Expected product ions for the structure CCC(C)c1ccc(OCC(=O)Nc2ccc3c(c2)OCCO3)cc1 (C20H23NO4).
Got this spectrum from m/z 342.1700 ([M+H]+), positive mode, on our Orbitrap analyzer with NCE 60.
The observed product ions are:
strong: m/z 107.0489 [C7H7O+] 149.0596 151.0628 [C8H9NO2+] 164.0705 [C9H10NO2+]
medium: m/z 57.0697 [C4H9+] 79.0540 [C6H7+] 91.0540 [C7H7+] 93.0696 [C7H9+] 95.0364 [C5H5NO+] 95.0489 [C6H7O+] 105.0697 [C8H9+] 108.0442 [C6H6NO+] 121.0646 [C8H9O+] 136.0391 [C7H6NO2+] 137.0596 [C8H9O2+] 152.0705 [C8H10NO2+] 192.0656 [C10H10NO3+] 193.0733 [C10H11NO3+]
weak: m/z 136.0516 [C8H8O2+]
